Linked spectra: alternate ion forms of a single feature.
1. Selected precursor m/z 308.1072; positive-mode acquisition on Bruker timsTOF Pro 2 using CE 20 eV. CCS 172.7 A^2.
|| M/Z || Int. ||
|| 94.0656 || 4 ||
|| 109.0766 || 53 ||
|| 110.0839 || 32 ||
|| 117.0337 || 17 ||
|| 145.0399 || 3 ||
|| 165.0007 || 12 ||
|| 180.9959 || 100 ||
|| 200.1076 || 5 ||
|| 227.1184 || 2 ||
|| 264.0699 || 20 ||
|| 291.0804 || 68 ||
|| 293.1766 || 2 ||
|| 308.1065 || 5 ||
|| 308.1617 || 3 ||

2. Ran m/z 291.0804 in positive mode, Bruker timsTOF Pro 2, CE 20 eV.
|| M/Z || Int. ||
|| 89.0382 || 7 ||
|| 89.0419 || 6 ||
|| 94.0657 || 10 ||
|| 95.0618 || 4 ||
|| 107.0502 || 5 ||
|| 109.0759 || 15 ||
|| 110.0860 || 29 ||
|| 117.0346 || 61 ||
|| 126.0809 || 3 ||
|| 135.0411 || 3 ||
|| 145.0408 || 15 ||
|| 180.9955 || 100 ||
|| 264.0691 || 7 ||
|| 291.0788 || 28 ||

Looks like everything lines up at 290.0734 from 308.1072 as [M+NH4]+; 290.0731 from 291.0804 as [M+H]+ neutral.
FORMULA	C14H14N2O3S
FRAGMENTS	from the [M+NH4]+ precursor, 291.0804 C14H15N2O3S+, 264.0699 C13H14NO3S+, 180.9959 C8H5O3S+, 110.0839 C6H10N2+, 109.0766 C6H9N2+
SMILES	CC1(C)CC1(C#N)NS(=O)(=O)c1cccc2ccoc12
